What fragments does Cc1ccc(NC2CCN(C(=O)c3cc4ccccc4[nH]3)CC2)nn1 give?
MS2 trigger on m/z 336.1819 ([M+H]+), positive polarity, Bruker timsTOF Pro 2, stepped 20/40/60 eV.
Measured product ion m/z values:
LARGE [>30%]: m/z 144.0452 [C9H6NO+] 193.1454 [C10H17N4+] 219.1248 [C11H15N4O+] 336.1823 [C19H22N5O+]
MEDIUM [5-30%]: m/z 84.0812 [C5H10N+] 89.0391 110.0717 [C5H8N3+] 116.0500 [C8H6N+] 130.0655 176.1190 [C10H14N3+]
SMALL [<5%]: m/z 82.0654 [C5H8N+] 122.0713 [C6H8N3+] 148.0878 [C8H10N3+]
Collision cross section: 182.2
